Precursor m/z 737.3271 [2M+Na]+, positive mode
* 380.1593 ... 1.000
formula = C19H23N3O4
smiles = CC(C)(C)Cc1nc(-c2cccc(C(=O)N3CCCC3C(=O)O)c2)no1
instrument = Bruker timsTOF Pro 2
collision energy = 60 eV
ccs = 282.4
